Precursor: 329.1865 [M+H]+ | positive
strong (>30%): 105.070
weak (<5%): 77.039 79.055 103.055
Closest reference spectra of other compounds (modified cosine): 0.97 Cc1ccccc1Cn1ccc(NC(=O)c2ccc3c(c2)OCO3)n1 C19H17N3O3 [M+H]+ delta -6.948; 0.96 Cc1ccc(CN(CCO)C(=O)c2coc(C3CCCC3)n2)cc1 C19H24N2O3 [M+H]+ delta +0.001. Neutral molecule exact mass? 328.1787. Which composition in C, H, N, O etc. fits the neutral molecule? C19H24N2O3. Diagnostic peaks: 77.039 = phenyl. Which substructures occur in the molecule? amide, lactam, alcohol, benzene ring. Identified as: 4-(3-cyclopropyl-3-hydroxyazetidine-1-carbonyl)-1-[(4-methylphenyl)methyl]pyrrolidin-2-one. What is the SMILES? Cc1ccc(CN2CC(C(=O)N3CC(O)(C4CC4)C3)CC2=O)cc1. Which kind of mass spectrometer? Bruker timsTOF Pro 2. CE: 40 eV. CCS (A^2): 184.1.
